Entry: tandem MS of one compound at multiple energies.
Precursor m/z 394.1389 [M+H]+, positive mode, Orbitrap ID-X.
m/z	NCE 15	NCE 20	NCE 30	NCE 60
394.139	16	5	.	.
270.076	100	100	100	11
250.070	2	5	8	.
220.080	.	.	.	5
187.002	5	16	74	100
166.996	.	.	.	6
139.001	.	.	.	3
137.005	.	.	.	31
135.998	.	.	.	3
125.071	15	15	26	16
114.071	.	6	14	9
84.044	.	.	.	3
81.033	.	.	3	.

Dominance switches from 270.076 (C13H14F2NOS+) to 187.002 (C8H5F2OS+) across the collision energy range.
1. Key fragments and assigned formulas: 270.076 C13H14F2NOS+, 187.002 C8H5F2OS+, 137.005 C7H5OS+, 125.071 C6H9N2O+
2. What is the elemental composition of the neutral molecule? C19H21F2N3O2S
3. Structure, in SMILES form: Cc1cc(OC2CCCN(C(=O)c3ccccc3SC(F)F)C2)nc(C)n1
